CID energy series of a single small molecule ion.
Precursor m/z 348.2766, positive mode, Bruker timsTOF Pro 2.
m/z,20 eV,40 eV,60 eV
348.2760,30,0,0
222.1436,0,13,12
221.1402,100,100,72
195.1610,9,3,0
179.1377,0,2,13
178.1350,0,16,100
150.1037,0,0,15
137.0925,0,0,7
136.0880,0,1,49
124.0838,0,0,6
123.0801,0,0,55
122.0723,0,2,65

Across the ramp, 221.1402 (C11H17N4O+) is the base peak at the low end and 178.1350 (C10H16N3+) at the high end.
ADDUCT: [M+H]+
FRAGMENTS: 221.1402 C11H17N4O+; 178.1350 C10H16N3+; 150.1037 C8H12N3+; 136.0880 C7H10N3+; 123.0801 C8H11O+; 122.0723 C6H8N3+
FORMULA: C19H33N5O
SMILES: CC1CCC(NC(=O)NCCCc2nnc3n2CCCCC3)C(C)C1
